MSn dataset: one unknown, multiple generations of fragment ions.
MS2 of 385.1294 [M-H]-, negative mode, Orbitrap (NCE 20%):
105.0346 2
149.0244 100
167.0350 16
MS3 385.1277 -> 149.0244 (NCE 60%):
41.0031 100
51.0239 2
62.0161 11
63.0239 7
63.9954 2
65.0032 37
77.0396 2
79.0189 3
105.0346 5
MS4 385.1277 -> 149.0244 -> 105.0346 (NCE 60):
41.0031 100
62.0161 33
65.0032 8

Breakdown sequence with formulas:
C21H21O7- -(C13H16O4)-> C8H5O3- -(CO2)-> C7H5O-
1. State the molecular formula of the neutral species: C21H22O7
2. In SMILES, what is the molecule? CC=CC1=CC2=CC(=O)C(C)(O)C(OC(=O)c3c(C)cc(O)cc3O)C2CO1
3. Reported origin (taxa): Talaromyces pinophilus, Penicillium aculeatum
